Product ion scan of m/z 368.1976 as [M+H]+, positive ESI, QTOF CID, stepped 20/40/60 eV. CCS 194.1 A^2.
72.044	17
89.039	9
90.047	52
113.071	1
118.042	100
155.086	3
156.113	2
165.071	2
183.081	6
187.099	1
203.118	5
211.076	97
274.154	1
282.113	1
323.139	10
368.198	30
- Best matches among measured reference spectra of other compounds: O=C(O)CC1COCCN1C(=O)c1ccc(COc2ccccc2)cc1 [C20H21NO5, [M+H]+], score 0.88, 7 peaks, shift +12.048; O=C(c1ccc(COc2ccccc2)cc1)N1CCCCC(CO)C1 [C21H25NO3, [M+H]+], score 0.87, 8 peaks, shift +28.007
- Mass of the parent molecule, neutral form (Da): 367.1896
- Anyone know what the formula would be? C21H25N3O3
- Neutral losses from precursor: C2H7N (dimethylamine or ethylamine) to 323.139
- Canonical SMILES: CN(C)C(=O)N1CCN(C(=O)c2ccc(COc3ccccc3)cc2)CC1
- Chemical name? N,N-dimethyl-4-[4-(phenoxymethyl)benzoyl]piperazine-1-carboxamide
